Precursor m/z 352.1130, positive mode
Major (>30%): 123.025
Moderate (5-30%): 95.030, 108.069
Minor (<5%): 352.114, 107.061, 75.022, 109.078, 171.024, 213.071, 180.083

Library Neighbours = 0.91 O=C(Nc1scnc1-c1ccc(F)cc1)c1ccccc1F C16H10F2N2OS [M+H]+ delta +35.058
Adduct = [M+H]+
Formula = C16H18FN3O3S
Fragments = 123.025 C7H4FO+; 95.030 C6H4F+
Smiles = Cn1cc(C2CS(=O)(=O)CCCN2C(=O)c2cccc(F)c2)cn1
Instrument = Bruker timsTOF Pro 2
Collision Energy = 40 eV
Ccs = 183.4
